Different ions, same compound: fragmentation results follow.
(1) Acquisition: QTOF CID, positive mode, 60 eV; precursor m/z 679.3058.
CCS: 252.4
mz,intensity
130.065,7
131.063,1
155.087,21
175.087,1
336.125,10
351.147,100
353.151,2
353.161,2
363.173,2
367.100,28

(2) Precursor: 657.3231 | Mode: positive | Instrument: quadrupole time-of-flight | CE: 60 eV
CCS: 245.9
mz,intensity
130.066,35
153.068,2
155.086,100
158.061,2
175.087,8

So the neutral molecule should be 328.1583 from 679.3058 as [2M+Na]+; 328.1579 from 657.3231 as [2M+H]+.
1. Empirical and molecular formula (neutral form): C22H20N2O
2. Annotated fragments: from the [2M+Na]+ precursor, 351.147 C22H20N2NaO+, 155.087 C12H11+, 130.065 C9H8N+
3. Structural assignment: CC(NC(=O)Cc1c[nH]c2ccccc12)c1ccc2ccccc2c1
